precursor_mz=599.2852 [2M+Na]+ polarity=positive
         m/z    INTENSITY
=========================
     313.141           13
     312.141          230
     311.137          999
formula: C16H20N2O3
instrument: Bruker timsTOF Pro 2
collision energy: 20 eV
ccs: 242.2
